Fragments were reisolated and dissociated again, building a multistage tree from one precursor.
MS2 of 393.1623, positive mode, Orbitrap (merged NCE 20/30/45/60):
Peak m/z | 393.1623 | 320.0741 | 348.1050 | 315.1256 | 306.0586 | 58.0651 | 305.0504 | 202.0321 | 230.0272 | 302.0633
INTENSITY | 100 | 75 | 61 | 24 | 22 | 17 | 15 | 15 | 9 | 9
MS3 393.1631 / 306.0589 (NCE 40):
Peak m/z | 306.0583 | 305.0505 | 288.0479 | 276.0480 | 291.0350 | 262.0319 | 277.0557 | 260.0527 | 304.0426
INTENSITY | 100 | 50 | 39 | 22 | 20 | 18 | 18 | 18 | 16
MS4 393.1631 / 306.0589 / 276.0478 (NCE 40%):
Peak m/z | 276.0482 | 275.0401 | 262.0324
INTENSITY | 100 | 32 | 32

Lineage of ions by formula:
C23H25N2O2S+, minus C5H13N gives C18H12NO2S+, minus CH2O gives C17H10NOS+
adduct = [M+H]+
formula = C23H24N2O2S
smiles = Cc1cc(O)c(-c2ccc(C(C)CN(C)C)cc2)c2c1[nH]c(=O)c1sccc12
